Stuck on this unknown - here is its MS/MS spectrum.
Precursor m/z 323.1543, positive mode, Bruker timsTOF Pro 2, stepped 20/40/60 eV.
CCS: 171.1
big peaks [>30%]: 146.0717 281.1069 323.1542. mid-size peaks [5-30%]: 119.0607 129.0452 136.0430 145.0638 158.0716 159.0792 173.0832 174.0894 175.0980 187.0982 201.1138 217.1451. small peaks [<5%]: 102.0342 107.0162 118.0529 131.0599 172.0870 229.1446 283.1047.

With [M+H]+ as the ion type, we get M = 323.1543 - 1.0073 = 322.1470.
Even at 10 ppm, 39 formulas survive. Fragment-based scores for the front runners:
C15H19F5N2 +0.6 ppm, 52%
C13H16F2N8 +1.3 ppm, 95%
C15H22N4O2S +2.1 ppm, 95%
C15H19FN4O3 +9.0 ppm, 84%
C12H18N8O3 -9.8 ppm, 79%
Fragment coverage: C15H22N4O2S equals C13H16F2N8. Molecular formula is C15H22N4O2S (+2.1 ppm, RDBE 7).
What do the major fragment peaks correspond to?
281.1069 C12H17N4O2S+, loss of propene (C3H6)
217.1451 C12H17N4+, loss of C3H6O2S
175.0980 C9H11N4+, loss of C6H12O2S
173.0832 C9H9N4+, loss of C6H14O2S
158.0716 C9H8N3+, loss of C6H15NO2S
146.0717 C8H8N3+, loss of C7H15NO2S
129.0452 C8H5N2+, loss of C7H18N2O2S
Cleavage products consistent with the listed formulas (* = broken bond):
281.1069 *N(CCS(C)(=O)=O)Cc1nc(N)c2ccccc2n1
217.1451 *N(Cc1nc(N)c2ccccc2n1)C(C)C
175.0980 *N(*)Cc1nc(N)c2ccccc2n1
173.0832 *N(*)Cc1nc(N)c2ccccc2n1
Thus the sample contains 2-{[(2-methanesulfonylethyl)(propan-2-yl)amino]methyl}quinazolin-4-amine (C15H22N4O2S), drawn as CC(C)N(CCS(C)(=O)=O)Cc1nc(N)c2ccccc2n1.
